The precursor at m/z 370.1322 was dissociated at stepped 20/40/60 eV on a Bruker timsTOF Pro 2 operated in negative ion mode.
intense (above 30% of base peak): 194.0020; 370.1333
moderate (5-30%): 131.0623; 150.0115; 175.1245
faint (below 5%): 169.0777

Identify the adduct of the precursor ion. [M-H]-. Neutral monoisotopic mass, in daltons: 371.1401. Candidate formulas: C20H22ClN3O2 (-1.6 ppm), C13H18F5N5O2 (+3.8 ppm), C18H21ClF3N3 (+5.0 ppm); 78 CHNOPSFCl formulas within 10 ppm. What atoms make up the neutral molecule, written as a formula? C20H22ClN3O2. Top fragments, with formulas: 194.0020 C9H5ClNO2-; 175.1245 C11H15N2-; 150.0115 C8H5ClN-; 131.0623 C8H7N2-. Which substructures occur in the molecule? amide; aniline nitrogen; benzene ring; aryl chloride. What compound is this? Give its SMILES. N(CC(=O)N1CC(C)CN(C)c2ccccc21)C(=O)c1cccc(Cl)c1.
